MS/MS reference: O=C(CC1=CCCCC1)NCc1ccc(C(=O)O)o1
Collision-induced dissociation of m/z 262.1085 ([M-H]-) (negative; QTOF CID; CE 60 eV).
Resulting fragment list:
strong (>30%): 81.022 96.046 [C5H6NO-]
medium (5-30%): 94.030 [C5H4NO-]
weak (<5%): 68.024 93.034 [C6H5O-] 98.024 134.027 [C7H4NO2-] 148.077 [C9H10NO-]
CCS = 163.7
